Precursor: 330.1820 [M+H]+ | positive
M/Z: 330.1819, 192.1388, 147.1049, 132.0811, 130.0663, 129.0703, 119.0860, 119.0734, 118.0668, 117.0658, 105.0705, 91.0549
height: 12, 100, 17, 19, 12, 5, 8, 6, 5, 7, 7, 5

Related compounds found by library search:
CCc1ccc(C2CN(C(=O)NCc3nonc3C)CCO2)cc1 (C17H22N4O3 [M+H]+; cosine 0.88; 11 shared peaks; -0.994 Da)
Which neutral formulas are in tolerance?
C12H29Cl2N5O (-0.6 ppm), C18H23N3O3 (+2.4 ppm), C10H27N5O5S (+4.4 ppm), C18H26ClF2N (+7.7 ppm), C11H28FN5OS2 (+8.5 ppm); 36 CHNOPSFCl formulas within 10 ppm
Which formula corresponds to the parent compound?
C18H23N3O3
Assign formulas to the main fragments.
192.1388 C12H18NO+; 147.1049 C10H13N+; 132.0811 C9H10N+; 130.0663 C9H8N+; 119.0860 C9H11+
Predicted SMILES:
CCc1ccc(C2CN(C(=O)NCc3cc(C)no3)CCO2)cc1
MS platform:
Bruker timsTOF Pro 2
CE:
stepped 20/40/60 eV
CCS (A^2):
183.8
